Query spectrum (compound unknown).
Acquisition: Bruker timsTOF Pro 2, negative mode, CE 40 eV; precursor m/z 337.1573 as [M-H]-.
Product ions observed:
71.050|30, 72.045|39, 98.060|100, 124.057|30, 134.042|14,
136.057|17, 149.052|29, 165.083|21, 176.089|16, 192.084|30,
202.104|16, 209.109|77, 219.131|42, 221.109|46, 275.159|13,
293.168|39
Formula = C17H23FN2O4
Smiles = CC(C(=O)O)C(=O)NC(C)c1cc(F)ccc1N1CCC(O)CC1
